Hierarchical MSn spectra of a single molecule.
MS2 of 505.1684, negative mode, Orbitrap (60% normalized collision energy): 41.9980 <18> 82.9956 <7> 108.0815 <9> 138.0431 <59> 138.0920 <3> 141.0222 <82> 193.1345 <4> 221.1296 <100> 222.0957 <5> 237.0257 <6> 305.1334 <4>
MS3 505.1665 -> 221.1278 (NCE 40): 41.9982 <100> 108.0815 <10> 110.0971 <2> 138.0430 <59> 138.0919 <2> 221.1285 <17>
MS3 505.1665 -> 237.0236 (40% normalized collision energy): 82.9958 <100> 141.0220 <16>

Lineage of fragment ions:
C24H30ClN4O4S- -(C12H13ClN2O2S)-> C12H17N2O2-
Adduct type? [M+HCOO]-
Based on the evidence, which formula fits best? C23H29ClN4O2S
Molecular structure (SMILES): Cc1ncc(Cl)cc1NCc1ccc(C(=O)NC(CC2CCCC2)C(=O)NC2CC2)s1
